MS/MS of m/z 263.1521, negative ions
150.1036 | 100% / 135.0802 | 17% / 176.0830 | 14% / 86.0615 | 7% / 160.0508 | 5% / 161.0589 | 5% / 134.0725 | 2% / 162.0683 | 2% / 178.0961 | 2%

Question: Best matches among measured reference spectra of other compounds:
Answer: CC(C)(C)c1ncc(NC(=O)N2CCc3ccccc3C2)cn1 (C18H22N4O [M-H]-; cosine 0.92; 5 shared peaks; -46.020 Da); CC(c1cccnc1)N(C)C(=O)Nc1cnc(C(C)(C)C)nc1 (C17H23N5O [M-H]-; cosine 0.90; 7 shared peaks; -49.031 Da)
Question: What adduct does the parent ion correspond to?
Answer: [M-H]-
Question: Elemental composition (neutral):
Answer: C13H20N4O2
Question: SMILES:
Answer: CC(C)(C)c1ncc(NC(=O)N2CCOCC2)cn1
Question: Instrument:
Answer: Bruker timsTOF Pro 2
Question: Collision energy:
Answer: 40 eV
Question: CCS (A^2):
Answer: 171.1
